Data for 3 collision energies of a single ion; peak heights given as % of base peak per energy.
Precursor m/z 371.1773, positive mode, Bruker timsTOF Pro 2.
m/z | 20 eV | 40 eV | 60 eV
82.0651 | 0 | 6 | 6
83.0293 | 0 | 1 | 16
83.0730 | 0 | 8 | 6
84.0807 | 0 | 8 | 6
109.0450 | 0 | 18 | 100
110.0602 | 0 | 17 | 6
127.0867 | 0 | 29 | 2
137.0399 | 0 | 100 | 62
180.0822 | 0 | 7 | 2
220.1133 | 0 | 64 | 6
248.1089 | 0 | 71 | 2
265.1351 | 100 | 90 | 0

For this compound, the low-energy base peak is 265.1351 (C14H18FN2O2+) and the high-energy base peak is 109.0450 (C7H6F+).
Which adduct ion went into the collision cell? [M+H]+. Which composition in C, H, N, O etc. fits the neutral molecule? C21H23FN2O3. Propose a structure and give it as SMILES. NC(=O)C1CCCN(Cc2cc(F)cc3c2OC(c2ccccc2)OC3)C1.
